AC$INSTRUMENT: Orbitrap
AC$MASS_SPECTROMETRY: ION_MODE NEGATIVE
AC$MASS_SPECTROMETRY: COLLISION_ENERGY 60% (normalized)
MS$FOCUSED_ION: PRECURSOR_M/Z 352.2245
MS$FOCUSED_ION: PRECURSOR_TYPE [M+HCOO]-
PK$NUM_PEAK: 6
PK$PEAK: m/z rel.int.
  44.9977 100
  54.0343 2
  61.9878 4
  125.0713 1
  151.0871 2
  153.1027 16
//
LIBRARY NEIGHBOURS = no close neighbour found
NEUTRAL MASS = 307.2260
CANDIDATE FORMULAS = C17H29N3O2 (+1.0 ppm), C12H30ClN7 (+3.8 ppm), C15H34NO3P (-4.3 ppm); 6 CHNOPSFCl formulas within 5 ppm
FORMULA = C17H29N3O2
FRAGMENTS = 153.1027 C8H13N2O-
GROUPS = amide; urea; pyrrolidine
SMILES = CC(NC(=O)N1CCCC1C(=O)NC1CC1)C1CCCCC1
